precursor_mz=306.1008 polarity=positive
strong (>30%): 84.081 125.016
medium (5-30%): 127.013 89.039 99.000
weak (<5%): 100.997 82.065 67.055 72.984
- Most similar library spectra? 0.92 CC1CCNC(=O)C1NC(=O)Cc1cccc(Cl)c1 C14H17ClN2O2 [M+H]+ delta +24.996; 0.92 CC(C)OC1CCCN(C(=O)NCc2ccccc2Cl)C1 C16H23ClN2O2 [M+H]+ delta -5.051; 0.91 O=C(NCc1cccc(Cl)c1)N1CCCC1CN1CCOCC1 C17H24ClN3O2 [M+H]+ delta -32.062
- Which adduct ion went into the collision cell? [M+H]+
- Anyone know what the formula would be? C15H16ClN3O2
- Write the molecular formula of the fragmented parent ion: C15H17ClN3O2+
- Exercise: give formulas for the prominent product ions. 125.016 C7H6Cl+; 89.039 C7H5+; 84.081 C5H10N+
- Ring/double-bond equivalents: 9
- Any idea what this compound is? 2-(3-chlorophenyl)-1-[2-(1,2,4-oxadiazol-3-yl)piperidin-1-yl]ethan-1-one
- Resolved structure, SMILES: O=C(Cc1cccc(Cl)c1)N1CCCCC1c1ncon1
- Instrument: Bruker timsTOF Pro 2
- Energy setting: 60 eV
- CCS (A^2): 168.7
